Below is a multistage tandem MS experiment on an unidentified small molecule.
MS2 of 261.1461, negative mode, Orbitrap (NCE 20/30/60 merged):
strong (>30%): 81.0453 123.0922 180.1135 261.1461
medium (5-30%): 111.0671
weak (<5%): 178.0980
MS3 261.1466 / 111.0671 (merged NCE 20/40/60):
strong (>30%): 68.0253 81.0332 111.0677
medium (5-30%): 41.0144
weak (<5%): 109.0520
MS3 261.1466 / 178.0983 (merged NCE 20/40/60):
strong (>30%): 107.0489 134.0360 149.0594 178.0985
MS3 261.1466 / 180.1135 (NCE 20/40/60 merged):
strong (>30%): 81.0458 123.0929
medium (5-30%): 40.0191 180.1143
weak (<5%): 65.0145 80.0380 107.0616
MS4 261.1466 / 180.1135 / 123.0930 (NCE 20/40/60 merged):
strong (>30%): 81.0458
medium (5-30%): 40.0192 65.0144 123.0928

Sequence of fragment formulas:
C12H17N6O-, minus C8H10N2O gives C4H7N4-
C12H17N6O-, minus C3H5N3 gives C9H12N3O-
C12H17N6O-, minus C3H3N3 gives C9H14N3O-, minus C2H3NO gives C7H11N2-
Which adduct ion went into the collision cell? [M-H]-
Formula: C12H18N6O
Structure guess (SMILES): Cc1c(C(=O)N(C)Cc2ncn[nH]2)cnn1C(C)C
